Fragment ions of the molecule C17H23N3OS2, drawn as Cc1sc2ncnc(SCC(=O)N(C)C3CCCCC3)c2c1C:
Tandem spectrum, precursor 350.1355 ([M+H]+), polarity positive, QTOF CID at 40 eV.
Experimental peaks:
163.0333 25 C8H7N2S+
168.9917 4
209.0210 100 C9H9N2S2+
211.0172 10
237.0159 57 C10H9N2OS2+
239.0127 6
